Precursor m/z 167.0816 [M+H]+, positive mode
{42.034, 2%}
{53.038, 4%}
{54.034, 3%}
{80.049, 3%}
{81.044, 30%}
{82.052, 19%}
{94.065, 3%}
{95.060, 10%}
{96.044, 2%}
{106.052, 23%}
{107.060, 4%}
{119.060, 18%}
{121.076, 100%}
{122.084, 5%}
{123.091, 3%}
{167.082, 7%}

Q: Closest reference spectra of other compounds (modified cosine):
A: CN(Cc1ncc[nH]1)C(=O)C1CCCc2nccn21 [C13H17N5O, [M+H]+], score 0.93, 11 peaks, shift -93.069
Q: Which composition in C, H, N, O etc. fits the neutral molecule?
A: C8H10N2O2
Q: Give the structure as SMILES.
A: O=C(O)C1CCn2ccnc2C1
Q: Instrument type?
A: Orbitrap ID-X
Q: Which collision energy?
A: 60% (normalized)
